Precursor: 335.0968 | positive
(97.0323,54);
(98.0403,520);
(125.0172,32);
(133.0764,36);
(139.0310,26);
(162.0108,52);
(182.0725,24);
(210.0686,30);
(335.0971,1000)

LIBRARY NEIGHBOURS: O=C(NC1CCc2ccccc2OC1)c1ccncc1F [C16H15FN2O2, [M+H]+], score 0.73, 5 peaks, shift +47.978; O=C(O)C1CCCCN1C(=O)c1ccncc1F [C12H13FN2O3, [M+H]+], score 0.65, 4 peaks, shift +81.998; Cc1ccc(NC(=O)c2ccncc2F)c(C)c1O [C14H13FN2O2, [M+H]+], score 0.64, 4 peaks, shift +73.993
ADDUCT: [M+H]+
NEUTRAL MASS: 334.0884
FORMULA: C17H16ClFN2O2
SMILES: Clc1ccccc1C1CN(C(=O)c2ccncc2F)C(C)CO1
INSTRUMENT: Bruker timsTOF Pro 2
COLLISION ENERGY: 20/40/60 eV combined
CCS: 170.4
